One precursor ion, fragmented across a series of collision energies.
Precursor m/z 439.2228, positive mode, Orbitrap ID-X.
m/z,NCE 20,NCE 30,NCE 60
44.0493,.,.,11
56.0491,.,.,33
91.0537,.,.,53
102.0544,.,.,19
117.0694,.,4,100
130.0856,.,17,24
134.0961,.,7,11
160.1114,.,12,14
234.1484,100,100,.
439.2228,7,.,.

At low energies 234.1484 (C14H20NO2+) dominates the spectrum; 117.0694 (C9H9+) does so at high energies.
{"adduct": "[M+H]+", "formula": "C25H30N2O5", "smiles": "C1c2ccccc2CC(C(=O)O)N1C(=O)C(C)NC(CCc1ccccc1)C(=O)OCC", "name": "quinapril"}
